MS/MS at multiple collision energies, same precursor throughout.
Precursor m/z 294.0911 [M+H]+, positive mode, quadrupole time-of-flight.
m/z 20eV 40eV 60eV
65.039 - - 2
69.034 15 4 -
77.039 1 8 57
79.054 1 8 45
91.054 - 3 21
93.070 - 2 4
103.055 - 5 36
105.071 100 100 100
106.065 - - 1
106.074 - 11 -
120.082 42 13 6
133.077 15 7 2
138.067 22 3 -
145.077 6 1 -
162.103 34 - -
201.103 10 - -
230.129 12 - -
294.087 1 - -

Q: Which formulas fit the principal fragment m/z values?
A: 105.071 C8H9+; 103.055 C8H7+; 91.054 C7H7+; 79.054 C6H7+; 77.039 C6H5+
Q: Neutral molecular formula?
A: C13H15N3O3S
Q: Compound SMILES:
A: S(=O)(=O)(Cc1cccc(C)c1)Nc1noc(C2CC2)n1
